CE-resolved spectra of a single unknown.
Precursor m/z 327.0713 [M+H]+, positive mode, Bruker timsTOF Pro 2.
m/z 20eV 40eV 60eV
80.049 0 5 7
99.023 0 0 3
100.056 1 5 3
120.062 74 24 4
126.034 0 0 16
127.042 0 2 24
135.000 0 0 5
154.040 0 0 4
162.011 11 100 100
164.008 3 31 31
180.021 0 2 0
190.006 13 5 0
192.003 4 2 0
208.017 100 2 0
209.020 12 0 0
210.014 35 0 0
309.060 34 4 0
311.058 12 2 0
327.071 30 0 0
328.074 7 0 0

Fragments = 309.060 C15H12ClF2N2O+, 162.011 C9H5ClN+, 126.034 C9H4N+, 120.062 C5H8F2N+
Formula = C15H13ClF2N2O2
Smiles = C1(F)(F)CC(CO)N(C(=O)c2ccc3ccc(Cl)cc3n2)C1
Name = [1-(7-chloroquinoline-2-carbonyl)-4,4-difluoropyrrolidin-2-yl]methanol
